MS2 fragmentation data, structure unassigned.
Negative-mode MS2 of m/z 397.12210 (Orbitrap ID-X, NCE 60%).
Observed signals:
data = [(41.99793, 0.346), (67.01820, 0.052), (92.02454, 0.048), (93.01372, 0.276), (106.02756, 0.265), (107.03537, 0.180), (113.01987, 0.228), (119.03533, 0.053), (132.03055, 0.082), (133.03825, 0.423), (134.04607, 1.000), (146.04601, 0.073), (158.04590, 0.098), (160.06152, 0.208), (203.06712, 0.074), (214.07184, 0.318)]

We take [M-H]-, so the intact neutral weighs 397.12210 + 1.0073 = 398.1294 Da.
Got 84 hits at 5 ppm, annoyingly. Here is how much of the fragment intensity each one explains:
C22H15FN6O +0.6 ppm, 94%
C19H16F2N6O2 -2.3 ppm, 100%
C10H18F3N10O2P -2.5 ppm, 100%
Candidate C19H16F2N6O2 preferred (-2.3 ppm, RDBE 14); candidates such as C10H18F3N10O2P achieve the same coverage only with more heteroatom kinds.
Explaining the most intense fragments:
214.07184 C10H8N5O-, loss of C9H7F2NO
160.06152 C7H6N5-, loss of C12H9F2NO2
158.04590 C7H4N5-, loss of C12H11F2NO2
134.04607 C5H4N5-, loss of C14H11F2NO2
133.03825 C5H3N5-, loss of C14H12F2NO2
132.03055 C5H2N5-, loss of C14H13F2NO2
113.01987 C6H3F2-, loss of C13H12N6O2
93.01372 C6H2F-, loss of C13H13FN6O2
41.99793 CNO-, loss of C18H15F2N5O; cyanate
Fragment-to-structure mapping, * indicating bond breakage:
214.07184 *n1ncc2c(NCc3ccco3)ncnc21
134.04607 *Nc1ncnc2c1cnn2*
133.03825 *Nc1ncnc2c1cnn2*
132.03055 *Nc1ncnc2c1cnn2*
Final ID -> O=C(NCCn1ncc2c(NCc3ccco3)ncnc21)c1ccc(F)cc1F | C19H16F2N6O2
